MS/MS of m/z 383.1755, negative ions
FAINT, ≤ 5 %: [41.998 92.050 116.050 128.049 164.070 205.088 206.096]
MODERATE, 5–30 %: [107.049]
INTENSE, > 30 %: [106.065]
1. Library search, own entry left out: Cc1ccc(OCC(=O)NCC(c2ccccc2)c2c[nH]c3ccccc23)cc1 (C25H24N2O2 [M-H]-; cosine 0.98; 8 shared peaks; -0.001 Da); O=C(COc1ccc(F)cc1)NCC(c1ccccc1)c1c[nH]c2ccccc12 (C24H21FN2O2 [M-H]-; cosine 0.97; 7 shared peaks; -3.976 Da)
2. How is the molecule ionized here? [M-H]-
3. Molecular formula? C25H24N2O2
4. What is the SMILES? Cc1cccc(OCC(=O)NCC(c2ccccc2)c2c[nH]c3ccccc23)c1
5. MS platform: Orbitrap ID-X
6. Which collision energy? NCE 60
